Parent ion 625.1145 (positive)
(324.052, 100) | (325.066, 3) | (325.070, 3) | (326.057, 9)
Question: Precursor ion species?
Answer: [2M+Na]+
Question: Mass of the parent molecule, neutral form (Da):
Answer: 301.0633
Question: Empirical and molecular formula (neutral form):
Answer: C13H11N5O2S
Question: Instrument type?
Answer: Bruker timsTOF Pro 2
Question: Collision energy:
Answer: 20 eV
Question: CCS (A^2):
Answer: 245.9
